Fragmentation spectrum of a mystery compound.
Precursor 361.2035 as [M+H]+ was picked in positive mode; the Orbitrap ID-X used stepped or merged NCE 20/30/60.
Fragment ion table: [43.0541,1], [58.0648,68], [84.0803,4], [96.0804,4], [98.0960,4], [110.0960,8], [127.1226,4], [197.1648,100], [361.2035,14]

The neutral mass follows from [M+H]+ as 361.2035 - 1.0073 = 360.1962 Da.
Mass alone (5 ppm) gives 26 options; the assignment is C19H25FN4O2, error +0.2 ppm, RDBE 9.
Explaining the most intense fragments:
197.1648 C11H21N2O+, loss of C8H5FN2O
127.1226 C7H15N2+, loss of C12H11FN2O2
110.0960 C7H12N+, loss of C12H14FN3O2
98.0960 C6H12N+, loss of C13H14FN3O2
96.0804 C6H10N+, loss of C13H16FN3O2
84.0803 C5H10N+, loss of C14H16FN3O2; tetrahydropyridinium (piperidine type)
58.0648 C3H8N+, loss of C16H18FN3O2
Final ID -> CC(C)C(=O)NCC1CCCN(Cc2nc(-c3ccc(F)cc3)no2)C1 | C19H25FN4O2
